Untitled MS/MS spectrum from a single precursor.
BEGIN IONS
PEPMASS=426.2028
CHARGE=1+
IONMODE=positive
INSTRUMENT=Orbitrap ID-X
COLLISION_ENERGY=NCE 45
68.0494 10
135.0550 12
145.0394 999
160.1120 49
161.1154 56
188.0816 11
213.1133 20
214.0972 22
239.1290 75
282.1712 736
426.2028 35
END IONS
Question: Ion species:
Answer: [M+H]+
Question: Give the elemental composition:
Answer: C24H23N7O
Question: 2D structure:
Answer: O=C(c1ccc2nc[nH]c2c1)N1CCN(c2nc(-c3ccccn3)nc3c2CCC3)CC1
